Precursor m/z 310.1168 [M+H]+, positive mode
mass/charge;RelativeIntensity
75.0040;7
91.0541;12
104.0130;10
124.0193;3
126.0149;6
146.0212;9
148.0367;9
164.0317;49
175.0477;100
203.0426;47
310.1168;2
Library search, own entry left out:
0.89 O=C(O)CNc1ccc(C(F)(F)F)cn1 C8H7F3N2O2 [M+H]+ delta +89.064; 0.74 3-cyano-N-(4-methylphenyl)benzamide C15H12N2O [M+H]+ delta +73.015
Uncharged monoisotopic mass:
309.1089
Formulas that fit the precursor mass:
C10H20FN5OS2 (+0.6 ppm), C15H14F3N3O (+2.0 ppm), C13H11N9O (+2.8 ppm); 19 CHNOPSFCl formulas within 5 ppm
Chemical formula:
C15H14F3N3O
Main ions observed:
203.0426 C8H6F3N2O+, 175.0477 C7H6F3N2+, 148.0367 C6H5F3N+, 146.0212 C6H3F3N+, 126.0149 C6H2F2N+, 91.0541 C7H7+
Motif-indicating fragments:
91.0541 = benzyl/tropylium
Which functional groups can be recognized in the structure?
amide, benzene ring, pyridine, trifluoromethyl
SMILES:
O=C(CNc1ccc(C(F)(F)F)cn1)NCc1ccccc1
MS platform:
Orbitrap ID-X, MSn scans merged into one pseudo-MS2
Which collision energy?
stepped or merged NCE 15/20/40/60
